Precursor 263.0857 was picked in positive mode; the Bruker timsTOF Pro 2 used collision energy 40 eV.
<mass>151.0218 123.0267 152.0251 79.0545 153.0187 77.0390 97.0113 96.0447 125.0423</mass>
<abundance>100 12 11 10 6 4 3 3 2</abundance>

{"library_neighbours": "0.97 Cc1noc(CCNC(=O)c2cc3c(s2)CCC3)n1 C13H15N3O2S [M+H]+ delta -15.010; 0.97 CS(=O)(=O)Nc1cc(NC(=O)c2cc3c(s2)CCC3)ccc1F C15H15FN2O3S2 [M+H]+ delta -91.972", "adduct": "[M+H]+", "candidate_formulas": "C13H11F5 (+1.3 ppm), C7H13F3N2O5 (+2.9 ppm), C13H14N2O2S (+3.1 ppm), C10H12F2N2O4 (+7.3 ppm), C14H15O3P (+9.7 ppm); 33 CHNOPSFCl formulas within 10 ppm", "formula": "C13H14N2O2S", "rdbe": "8", "smiles": "C1(c2noc(-c3cc4c(s3)CCC4)n2)CCOC1", "name": "5-{4H,5H,6H-cyclopenta[b]thiophen-2-yl}-3-(oxolan-3-yl)-1,2,4-oxadiazole"}
